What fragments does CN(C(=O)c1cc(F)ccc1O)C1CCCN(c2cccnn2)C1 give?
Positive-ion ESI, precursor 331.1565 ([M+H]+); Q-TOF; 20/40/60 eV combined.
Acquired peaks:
BIG PEAKS (above 30% of base peak): 162.1033 / 193.1456 / 331.1572
MID-SIZE PEAKS (5-30%): 108.0560 / 120.0562 / 134.0719 / 139.0197
SMALL PEAKS (below 5%): 81.0455 / 107.0608
